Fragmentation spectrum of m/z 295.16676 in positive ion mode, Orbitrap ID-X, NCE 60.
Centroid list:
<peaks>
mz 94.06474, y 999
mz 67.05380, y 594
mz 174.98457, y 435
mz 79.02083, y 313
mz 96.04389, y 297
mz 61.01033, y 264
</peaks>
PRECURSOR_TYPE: [M+H-H2O]+
Assign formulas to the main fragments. 94.06474 C6H8N+
Precursor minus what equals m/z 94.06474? C10H11N5
Formula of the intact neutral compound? C16H20N6O
double_bond_equivalents: 10
Key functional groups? amide, pyrazole
Structure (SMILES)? Cc1nn(C)c(C)c1-c1cc(C(=O)NCCn2cccc2)[nH]n1
